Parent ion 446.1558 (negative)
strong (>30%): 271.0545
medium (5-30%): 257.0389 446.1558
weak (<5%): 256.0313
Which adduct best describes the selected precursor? [M-H]-
Chemical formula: C25H25N3O3S
Which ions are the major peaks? 271.0545 C14H11N2O2S-; 257.0389 C13H9N2O2S-; 256.0313 C13H8N2O2S-
Annotation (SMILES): CCc1cccc(CC)c1NC(=O)Cn1cnc2scc(-c3ccc(OC)cc3)c2c1=O
Which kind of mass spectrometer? Orbitrap ID-X
CE: NCE 30%
